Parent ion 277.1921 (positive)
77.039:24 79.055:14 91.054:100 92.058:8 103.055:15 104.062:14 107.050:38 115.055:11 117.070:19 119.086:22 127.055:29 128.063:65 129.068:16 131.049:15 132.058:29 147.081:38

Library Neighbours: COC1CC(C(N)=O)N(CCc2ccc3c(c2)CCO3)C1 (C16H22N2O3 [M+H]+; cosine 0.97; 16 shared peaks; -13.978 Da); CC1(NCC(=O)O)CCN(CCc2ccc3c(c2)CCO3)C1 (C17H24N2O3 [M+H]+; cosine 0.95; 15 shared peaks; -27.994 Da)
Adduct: [M+H]+
Formula: C16H24N2O2
Diagnostic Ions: 107.050 = hydroxybenzyl, 91.054 = benzyl/tropylium, 77.039 = phenyl
Smiles: c1cc(CCN2CCNC(CCO)C2)cc2c1OCC2
Instrument: Bruker timsTOF Pro 2
Collision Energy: 60 eV
Ccs: 163.4
